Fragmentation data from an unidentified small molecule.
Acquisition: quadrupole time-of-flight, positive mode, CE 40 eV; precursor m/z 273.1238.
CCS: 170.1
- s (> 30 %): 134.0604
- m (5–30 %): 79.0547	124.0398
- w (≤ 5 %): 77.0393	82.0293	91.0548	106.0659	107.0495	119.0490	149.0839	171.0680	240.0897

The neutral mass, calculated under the [M+H-CH3OH]+ assumption, is 273.1238 + 31.0189 = 304.1427 Da.
A 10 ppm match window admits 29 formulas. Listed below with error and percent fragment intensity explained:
C16H20N2O4 +1.4 ppm, 100%
C11H21ClN6O2 +4.2 ppm, 100%
C10H21N6O3P +4.8 ppm, 100%
Candidate C16H20N2O4 preferred (+1.4 ppm, RDBE 8); candidates such as C11H21ClN6O2 achieve the same coverage only with more heteroatom kinds.
Interpreting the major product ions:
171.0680 C11H9NO+, loss of C4H8NO2
134.0604 C8H8NO+, loss of C7H9NO2
124.0398 C6H6NO2+, loss of C9H11NO
106.0659 C7H8N+, loss of C8H9NO3
82.0293 C4H4NO+, loss of C11H13NO2
79.0547 C6H7+, loss of C9H10N2O3
Correct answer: COC(OC)c1ccc(CNC(=O)c2nc(C)oc2C)cc1 with formula C16H20N2O4
